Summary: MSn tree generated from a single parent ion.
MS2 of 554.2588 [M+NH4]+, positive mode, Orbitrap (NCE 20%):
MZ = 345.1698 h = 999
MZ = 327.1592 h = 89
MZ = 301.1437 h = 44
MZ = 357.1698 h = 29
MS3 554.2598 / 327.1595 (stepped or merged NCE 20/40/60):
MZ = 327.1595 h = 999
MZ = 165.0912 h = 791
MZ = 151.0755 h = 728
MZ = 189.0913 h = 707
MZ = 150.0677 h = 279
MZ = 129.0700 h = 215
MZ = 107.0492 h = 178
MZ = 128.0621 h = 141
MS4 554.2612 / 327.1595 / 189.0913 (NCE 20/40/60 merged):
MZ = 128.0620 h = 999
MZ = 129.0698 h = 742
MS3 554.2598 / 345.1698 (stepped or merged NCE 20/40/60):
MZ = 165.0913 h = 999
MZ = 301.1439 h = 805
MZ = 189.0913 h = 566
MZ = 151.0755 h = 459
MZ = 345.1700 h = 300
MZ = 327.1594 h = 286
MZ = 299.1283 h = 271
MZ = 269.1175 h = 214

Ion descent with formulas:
C27H40NO11+, minus C7H17NO7 gives C20H23O4+, minus C8H10O2 gives C12H13O2+
C27H40NO11+, minus C7H15NO6 gives C20H25O5+
{"formula": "C27H36O11", "smiles": "COc1ccc(C2Oc3c(OC)cc(CCCO)cc3C2COC2OC(CO)C(O)C(O)C2O)cc1OC"}
